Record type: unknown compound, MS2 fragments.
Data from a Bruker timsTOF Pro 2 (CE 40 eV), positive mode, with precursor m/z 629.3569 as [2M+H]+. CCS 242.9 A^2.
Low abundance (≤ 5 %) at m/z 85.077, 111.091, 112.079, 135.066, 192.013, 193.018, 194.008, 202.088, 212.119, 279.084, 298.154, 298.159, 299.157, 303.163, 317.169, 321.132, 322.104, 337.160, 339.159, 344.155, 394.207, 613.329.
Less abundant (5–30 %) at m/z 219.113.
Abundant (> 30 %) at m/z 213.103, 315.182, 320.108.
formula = C17H22N4O2
smiles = Cc1cc(C)n(Cc2ccc(C(=O)NCCCC(N)=O)cc2)n1
